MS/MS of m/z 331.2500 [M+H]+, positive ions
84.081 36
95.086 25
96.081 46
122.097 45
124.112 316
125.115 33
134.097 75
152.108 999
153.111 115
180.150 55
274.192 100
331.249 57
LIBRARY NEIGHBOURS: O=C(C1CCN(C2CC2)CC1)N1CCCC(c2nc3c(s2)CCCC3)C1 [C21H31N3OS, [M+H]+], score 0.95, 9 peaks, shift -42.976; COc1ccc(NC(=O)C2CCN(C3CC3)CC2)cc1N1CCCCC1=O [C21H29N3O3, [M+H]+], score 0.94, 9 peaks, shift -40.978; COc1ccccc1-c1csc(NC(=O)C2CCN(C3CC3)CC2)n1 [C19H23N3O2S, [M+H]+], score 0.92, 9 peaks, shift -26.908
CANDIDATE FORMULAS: C19H30N4O (+2.3 ppm), C14H30F4N4 (+6.2 ppm), C18H34O5 (+6.4 ppm); 10 CHNOPSFCl formulas within 10 ppm
FORMULA: C19H30N4O
FRAGMENTS: 274.192 C16H24N3O+, 152.108 C9H14NO+, 124.112 C8H14N+
RDBE: 7
SMILES: CCn1cc(C2CCN(C(=O)C3CCN(C4CC4)CC3)CC2)cn1
INSTRUMENT: Bruker timsTOF Pro 2
COLLISION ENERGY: 40 eV
CCS: 188.6
